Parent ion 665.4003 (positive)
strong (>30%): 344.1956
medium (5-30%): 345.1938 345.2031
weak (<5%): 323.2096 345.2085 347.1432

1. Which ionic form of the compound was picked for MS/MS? [2M+Na]+
2. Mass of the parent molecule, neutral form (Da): 321.2052
3. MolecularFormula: C17H27N3O3
4. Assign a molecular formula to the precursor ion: C34H54N6NaO6+
5. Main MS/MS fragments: 344.1956 C17H27N3NaO3+
6. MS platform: Bruker timsTOF Pro 2
7. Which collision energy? 20 eV
8. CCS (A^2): 262.7
